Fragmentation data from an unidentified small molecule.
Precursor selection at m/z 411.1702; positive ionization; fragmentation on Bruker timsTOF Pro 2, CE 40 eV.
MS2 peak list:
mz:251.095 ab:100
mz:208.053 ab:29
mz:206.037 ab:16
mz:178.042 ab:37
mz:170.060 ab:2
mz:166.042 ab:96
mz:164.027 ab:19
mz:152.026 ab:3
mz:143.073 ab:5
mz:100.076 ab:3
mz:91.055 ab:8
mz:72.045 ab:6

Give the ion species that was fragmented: [M+H]+. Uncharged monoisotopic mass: 410.1622. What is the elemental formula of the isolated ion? C21H24ClN6O+. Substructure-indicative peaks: 91.055 = benzyl/tropylium. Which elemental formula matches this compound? C21H23ClN6O. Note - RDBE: 13. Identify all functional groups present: amide, aniline nitrogen, benzene ring, aryl chloride. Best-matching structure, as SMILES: CN(C)C(=O)CC1CN(Cc2nnnn2Cc2ccccc2)c2ccc(Cl)cc21.
